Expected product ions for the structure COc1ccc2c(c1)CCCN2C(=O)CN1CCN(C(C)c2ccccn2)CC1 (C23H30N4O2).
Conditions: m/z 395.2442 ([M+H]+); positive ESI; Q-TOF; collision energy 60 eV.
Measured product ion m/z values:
MZ=147.0922|INT=33
MZ=132.0758|INT=13
MZ=125.1080|INT=22
MZ=106.0658|INT=67
MZ=98.0844|INT=100
MZ=97.0766|INT=20
MZ=83.0611|INT=15
MZ=82.0660|INT=10
Ion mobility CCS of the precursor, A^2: 202.2
